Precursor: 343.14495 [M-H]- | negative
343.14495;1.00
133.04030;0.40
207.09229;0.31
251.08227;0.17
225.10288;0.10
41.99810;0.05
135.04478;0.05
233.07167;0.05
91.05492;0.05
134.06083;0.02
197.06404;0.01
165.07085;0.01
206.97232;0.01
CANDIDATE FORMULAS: C22H20N2O2 (-0.7 ppm), C19H24ClF3 (+1.1 ppm), C16H26Cl2N4 (-3.6 ppm), C12H29N2O5PS (-3.6 ppm); 31 CHNOPSFCl formulas within 5 ppm
FORMULA: C22H20N2O2
FRAGMENTS: 251.08227 C15H11N2O2-; 207.09229 C14H11N2-; 133.04030 C7H5N2O-
DIAGNOSTIC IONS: 41.99810 = cyanate
RDBE: 14
SMILES: Cc1ccccc1C(=O)Nc1ccccc1NC(=O)c1ccccc1C
INSTRUMENT: Orbitrap ID-X
COLLISION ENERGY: merged NCE 20/45/60
